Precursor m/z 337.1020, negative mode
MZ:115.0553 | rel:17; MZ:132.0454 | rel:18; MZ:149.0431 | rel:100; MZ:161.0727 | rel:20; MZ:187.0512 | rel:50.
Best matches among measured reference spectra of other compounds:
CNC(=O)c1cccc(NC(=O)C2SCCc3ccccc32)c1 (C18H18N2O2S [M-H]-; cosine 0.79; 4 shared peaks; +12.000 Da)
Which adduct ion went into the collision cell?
[M-H]-
Mass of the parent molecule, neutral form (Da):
338.1089
Candidate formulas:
C19H18N2O2S (+1.1 ppm), C8H21ClF2N6O2S (-3.1 ppm), C16H19ClF4O (+9.5 ppm); 79 CHNOPSFCl formulas within 10 ppm
Elemental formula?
C19H18N2O2S
Label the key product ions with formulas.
187.0512 C10H7N2O2-; 161.0727 C9H9N2O-; 149.0431 C9H9S-
Candidate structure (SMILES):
c12ccc(NC(=O)C3SCCc4ccccc43)cc1C(=O)NCC2
Instrument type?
Bruker timsTOF Pro 2
CE:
40 eV
Collision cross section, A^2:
187.1
